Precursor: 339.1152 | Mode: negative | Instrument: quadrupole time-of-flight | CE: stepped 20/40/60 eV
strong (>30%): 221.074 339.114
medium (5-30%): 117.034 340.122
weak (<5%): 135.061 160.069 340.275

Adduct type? [M-H]-. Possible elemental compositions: C19H17FN2O3 (+0.5 ppm), C9H18F2N8O2S (-4.9 ppm), C11H16N8O5 (-5.6 ppm), C12H22FN2O6P (+7.4 ppm); 71 CHNOPSFCl formulas within 10 ppm. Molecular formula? C19H17FN2O3. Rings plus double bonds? 12. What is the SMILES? NC(=O)C(CNC(=O)c1cc2ccccc2o1)Cc1ccc(F)cc1.
